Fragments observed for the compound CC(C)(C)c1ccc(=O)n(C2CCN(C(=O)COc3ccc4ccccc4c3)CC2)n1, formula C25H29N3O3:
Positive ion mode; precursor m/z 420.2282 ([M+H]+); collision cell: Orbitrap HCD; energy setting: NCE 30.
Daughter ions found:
Major, 30-100%: 84.0807 / 153.1022 / 193.0973 / 236.1759 / 248.1760 / 268.1334 / 420.2280. Moderate, 5-30%: 82.0650 / 96.0807 / 124.0756 / 157.0647 / 185.0598 / 205.1338 / 214.0864 / 218.1653 / 226.0866 / 250.1228 / 276.1709 / 402.2179. Minor, 0-5%: 240.1388.
